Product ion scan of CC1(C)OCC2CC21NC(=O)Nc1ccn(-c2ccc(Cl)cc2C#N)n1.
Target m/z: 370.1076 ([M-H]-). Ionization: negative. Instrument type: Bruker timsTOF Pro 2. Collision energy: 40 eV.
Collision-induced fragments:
# over 30%
151.007	190.019	217.029
# 5 to 30%
135.997	166.018	175.007	200.002
# up to 5%
189.009
Ion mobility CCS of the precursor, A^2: 207.3
